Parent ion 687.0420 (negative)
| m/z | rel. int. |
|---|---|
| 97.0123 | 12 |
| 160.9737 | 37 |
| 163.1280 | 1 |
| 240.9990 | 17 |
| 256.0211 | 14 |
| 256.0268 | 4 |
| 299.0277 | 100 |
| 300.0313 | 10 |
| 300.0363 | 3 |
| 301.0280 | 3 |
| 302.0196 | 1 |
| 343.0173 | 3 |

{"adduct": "[2M-H]-", "neutral_mass": "344.0249", "formula": "C11H12N4O5S2", "fragments": "299.0277 C10H11N4O3S2-, 160.9737 C5H5O2S2-, 97.0123 C5H5S-", "rdbe": "8", "smiles": "Cc1cc(S(=O)(=O)Nc2cnn(CC(N)=O)c2)sc1C(=O)O", "instrument": "Bruker timsTOF Pro 2", "collision_energy": "60 eV", "ccs": "223.7"}
